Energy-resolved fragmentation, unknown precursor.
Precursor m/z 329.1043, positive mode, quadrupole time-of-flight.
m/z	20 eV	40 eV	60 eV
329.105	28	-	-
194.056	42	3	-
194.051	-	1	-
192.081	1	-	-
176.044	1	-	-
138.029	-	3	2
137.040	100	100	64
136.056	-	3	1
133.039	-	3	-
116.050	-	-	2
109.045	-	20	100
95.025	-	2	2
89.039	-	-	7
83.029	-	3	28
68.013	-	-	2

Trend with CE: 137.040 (C8H6FO+) dominant early, 109.045 (C7H6F+) dominant late.
1. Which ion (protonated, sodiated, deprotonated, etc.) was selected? [M+H]+
2. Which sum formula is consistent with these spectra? C16H13FN4O3
3. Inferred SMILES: Cc1cccc(C(=O)N2CC(n3cc(C#N)c(=O)[nH]c3=O)C2)c1F
4. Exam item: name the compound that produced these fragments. 1-[1-(2-fluoro-3-methylbenzoyl)azetidin-3-yl]-2,4-dioxo-1,2,3,4-tetrahydropyrimidine-5-carbonitrile
